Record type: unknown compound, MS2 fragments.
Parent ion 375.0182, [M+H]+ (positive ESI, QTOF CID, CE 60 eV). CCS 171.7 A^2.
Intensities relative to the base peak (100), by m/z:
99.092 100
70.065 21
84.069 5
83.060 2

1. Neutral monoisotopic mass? 374.0100
2. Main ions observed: 99.092 C5H11N2+; 84.069 C4H8N2+; 70.065 C4H8N+
3. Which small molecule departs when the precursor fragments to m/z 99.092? C9H6BrFO2S
4. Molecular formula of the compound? C14H16BrFN2O2S
5. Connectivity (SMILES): C1CN(CCC#C)CCN1S(=O)(=O)c1ccc(F)cc1Br
